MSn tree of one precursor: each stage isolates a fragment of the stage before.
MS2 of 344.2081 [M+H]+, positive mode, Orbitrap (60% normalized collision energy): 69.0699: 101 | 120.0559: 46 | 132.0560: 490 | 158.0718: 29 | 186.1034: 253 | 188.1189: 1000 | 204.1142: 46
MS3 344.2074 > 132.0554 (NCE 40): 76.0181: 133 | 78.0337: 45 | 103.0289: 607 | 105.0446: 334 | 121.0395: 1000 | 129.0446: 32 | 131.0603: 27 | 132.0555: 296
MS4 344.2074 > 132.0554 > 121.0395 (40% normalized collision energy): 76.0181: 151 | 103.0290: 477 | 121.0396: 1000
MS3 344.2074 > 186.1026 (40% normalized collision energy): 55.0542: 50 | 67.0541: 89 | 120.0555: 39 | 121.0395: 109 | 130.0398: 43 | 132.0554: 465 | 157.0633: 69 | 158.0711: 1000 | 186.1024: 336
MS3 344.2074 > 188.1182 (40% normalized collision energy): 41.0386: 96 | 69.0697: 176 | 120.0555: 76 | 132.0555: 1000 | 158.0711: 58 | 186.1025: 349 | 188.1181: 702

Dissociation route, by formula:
C18H26N5O2+ -(C11H20N2O2)-> C7H6N3+
Neutral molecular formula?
C18H25N5O2
Compound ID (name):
N-BUTYL-N-METHYL-3-[2-(PIPERIDIN-1-YL)PYRIDIN-4-YL]-1,2,4-OXADIAZOLE-5-CARBOXAMIDE
Canonical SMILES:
CCCCN(C)C(=O)c1nc(-c2ccnc(N3CCCCC3)c2)no1
